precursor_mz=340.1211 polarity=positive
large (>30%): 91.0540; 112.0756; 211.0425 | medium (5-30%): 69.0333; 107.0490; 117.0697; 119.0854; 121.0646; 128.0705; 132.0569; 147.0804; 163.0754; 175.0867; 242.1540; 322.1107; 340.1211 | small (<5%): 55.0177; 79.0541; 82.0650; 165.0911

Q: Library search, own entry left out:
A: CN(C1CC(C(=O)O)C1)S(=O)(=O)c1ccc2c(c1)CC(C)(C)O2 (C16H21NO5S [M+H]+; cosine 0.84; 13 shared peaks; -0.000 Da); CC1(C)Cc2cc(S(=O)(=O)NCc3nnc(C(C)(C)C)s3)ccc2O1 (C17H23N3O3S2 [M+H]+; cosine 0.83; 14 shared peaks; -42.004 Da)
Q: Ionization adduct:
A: [M+H]+
Q: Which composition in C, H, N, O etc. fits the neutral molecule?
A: C16H21NO5S
Q: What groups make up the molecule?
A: carboxylic acid, sulfonamide, benzene ring, pyrrolidine
Q: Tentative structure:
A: CC1C(C(=O)O)CCN1S(=O)(=O)c1ccc2c(c1)CC(C)(C)O2
Q: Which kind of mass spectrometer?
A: Orbitrap ID-X
Q: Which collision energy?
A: stepped or merged NCE 20/30/60
